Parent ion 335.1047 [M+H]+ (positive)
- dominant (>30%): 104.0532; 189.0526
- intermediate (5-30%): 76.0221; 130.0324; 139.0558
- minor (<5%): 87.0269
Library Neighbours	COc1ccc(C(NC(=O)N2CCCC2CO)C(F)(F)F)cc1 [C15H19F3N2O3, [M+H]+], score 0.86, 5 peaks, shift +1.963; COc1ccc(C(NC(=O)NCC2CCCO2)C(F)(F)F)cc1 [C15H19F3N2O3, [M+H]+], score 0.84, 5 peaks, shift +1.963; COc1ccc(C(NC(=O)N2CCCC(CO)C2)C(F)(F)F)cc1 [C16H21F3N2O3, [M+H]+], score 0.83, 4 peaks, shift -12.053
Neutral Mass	334.0963
Formula	C14H17F3N2O2S
Fragments	189.0526 C9H8F3O+, 104.0532 C4H10NS+, 76.0221 C2H6NS+
Smiles	C1CSCCN1C(=O)NC(c1ccc(OC)cc1)C(F)(F)F
Instrument	Bruker timsTOF Pro 2
Collision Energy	40 eV
Ccs	172.0
